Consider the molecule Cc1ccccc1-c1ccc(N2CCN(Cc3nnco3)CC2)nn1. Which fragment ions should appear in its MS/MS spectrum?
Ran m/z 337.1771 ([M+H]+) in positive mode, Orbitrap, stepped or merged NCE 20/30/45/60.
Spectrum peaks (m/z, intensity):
Large, > 30 %: [212.1182 [C13H14N3+], 267.1604 [C16H19N4+], 337.1770 [C18H21N6O+]]
Medium, 5–30 %: [44.0493 [C2H6N+], 80.0490 [C5H6N+], 82.0648 [C5H8N+], 169.0757 [C11H9N2+], 186.1024 [C11H12N3+], 238.1338 [C15H16N3+]]
Small, ≤ 5 %: [56.0491 [C3H6N+], 121.0755, 198.1021 [C12H12N3+], 210.1025 [C13H12N3+]]
